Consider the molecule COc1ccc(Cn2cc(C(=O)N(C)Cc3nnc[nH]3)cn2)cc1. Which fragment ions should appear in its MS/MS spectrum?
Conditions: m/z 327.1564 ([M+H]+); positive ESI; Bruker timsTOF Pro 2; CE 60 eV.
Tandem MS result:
Large: [121.066 [C8H9O+]]
Medium: [77.039 [C6H5+]	78.047 [C6H6+]	91.055 [C7H7+]]
Small: [106.042]
